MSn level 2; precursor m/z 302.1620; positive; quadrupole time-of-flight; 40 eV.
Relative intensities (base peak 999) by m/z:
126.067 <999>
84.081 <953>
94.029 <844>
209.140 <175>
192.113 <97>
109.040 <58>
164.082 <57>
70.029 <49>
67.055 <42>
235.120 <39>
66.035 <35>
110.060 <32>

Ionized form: [M+H]+
Molecular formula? C15H19N5O2
Write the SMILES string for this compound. COc1ccnc(NC2CCN(C(=O)c3ccc[nH]3)CC2)n1
Compound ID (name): 4-methoxy-N-[1-(1H-pyrrole-2-carbonyl)piperidin-4-yl]pyrimidin-2-amine
